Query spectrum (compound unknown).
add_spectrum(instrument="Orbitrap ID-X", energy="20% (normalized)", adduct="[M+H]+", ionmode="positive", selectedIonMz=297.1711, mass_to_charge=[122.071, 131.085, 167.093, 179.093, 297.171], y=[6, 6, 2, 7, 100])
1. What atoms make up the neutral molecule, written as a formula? C17H20N4O
2. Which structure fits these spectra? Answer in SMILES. CNc1nc(C)cc(C(=O)N2CCC(c3ccccc3)C2)n1
